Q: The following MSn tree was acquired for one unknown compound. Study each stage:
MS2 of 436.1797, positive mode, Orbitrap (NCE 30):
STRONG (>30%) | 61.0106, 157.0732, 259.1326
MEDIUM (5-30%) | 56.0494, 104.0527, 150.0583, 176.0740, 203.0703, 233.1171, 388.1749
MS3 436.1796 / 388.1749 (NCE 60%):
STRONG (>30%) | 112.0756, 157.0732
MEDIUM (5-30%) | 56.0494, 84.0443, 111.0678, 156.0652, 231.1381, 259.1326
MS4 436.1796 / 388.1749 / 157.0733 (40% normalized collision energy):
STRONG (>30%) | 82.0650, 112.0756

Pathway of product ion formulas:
C22H30NO6S+, minus CH4S gives C21H26NO6+, minus C14H15O3 gives C7H11NO3+
1. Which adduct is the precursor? [M+H]+
2. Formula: C22H29NO6S
3. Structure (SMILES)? CCCCc1cc(=O)oc2c(C)c(OC(C)C(=O)NC(CCSC)C(=O)O)ccc12
4. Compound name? EiM07-16990
